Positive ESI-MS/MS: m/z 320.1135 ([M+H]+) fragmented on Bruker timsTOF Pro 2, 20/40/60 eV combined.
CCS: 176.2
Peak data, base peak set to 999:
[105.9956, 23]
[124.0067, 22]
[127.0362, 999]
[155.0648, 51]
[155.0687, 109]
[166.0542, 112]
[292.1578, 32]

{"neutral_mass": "319.1054", "formula": "C14H19F2NO3S", "fragments": "166.0542 C5H12NO3S+; 127.0362 C7H5F2+", "smiles": "CCC(NC(=O)CS(=O)(=O)C(C)C)c1cc(F)ccc1F"}
